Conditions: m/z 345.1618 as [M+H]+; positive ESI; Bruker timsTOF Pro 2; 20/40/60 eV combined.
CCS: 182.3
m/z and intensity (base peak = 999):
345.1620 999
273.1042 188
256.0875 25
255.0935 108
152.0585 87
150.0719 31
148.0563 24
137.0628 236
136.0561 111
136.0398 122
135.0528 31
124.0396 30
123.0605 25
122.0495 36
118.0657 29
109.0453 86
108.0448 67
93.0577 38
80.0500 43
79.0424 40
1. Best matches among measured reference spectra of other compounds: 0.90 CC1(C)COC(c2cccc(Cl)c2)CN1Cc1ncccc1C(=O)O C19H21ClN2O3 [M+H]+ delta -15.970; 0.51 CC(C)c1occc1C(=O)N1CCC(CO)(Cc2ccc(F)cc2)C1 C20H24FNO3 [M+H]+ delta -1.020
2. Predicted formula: C19H21FN2O3
3. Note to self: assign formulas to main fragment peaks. 273.1042 C15H14FN2O2+; 255.0935 C15H12FN2O+; 152.0585 C7H8N2O2+; 136.0561 C8H7FN+; 136.0398 C7H6NO2+; 109.0453 C7H6F+; 108.0448 C6H6NO+; 80.0500 C5H6N+
4. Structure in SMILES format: CC1(C)COC(c2cccc(F)c2)CN1Cc1ncccc1C(=O)O
